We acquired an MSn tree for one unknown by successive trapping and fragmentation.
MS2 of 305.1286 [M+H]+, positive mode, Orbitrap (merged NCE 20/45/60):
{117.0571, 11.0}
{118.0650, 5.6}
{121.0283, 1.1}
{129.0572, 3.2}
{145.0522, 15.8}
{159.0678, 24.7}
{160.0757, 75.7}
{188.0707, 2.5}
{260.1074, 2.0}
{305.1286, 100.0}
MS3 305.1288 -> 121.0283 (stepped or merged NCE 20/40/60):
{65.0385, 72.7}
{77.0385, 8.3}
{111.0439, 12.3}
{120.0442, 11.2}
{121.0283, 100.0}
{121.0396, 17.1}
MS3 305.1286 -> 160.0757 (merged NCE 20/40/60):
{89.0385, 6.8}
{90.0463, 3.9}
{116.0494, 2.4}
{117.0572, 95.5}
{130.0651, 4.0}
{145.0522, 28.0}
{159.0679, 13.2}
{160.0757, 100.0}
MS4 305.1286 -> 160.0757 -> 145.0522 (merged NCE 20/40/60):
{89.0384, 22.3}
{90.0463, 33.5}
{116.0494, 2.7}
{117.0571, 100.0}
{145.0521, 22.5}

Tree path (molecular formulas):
C19H17N2O2+ -(C9H7NO)-> C10H10NO+ -(CH3)-> C9H7NO+
Question: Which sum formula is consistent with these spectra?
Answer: C19H16N2O2
Question: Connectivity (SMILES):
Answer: COc1ccc2nccc(C(=O)N3Cc4ccccc4C3)c2c1
